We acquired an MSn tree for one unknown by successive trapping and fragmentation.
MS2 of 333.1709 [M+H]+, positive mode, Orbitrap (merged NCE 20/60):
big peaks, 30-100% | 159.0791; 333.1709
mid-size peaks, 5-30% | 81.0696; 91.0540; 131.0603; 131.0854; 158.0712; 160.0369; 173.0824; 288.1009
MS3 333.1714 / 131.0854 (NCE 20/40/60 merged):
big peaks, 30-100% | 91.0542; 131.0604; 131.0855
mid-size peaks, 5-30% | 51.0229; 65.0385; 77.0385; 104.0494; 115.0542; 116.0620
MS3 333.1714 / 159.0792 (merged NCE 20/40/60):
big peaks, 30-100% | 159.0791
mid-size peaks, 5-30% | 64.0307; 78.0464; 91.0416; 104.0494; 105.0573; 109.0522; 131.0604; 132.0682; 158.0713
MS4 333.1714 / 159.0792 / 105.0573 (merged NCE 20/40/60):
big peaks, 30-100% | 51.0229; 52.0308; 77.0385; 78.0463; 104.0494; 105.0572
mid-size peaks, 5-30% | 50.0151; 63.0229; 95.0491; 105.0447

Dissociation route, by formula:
C20H21N4O+, minus C10H10N4O gives C10H11+
C20H21N4O+, minus C11H12NO gives C9H9N3+, minus C2H2N2 gives C7H7N+
1. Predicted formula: C20H20N4O
2. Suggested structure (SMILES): Cc1ccccc1C1(C(=O)NCc2ccc(-n3ccnc3)nc2)CC1
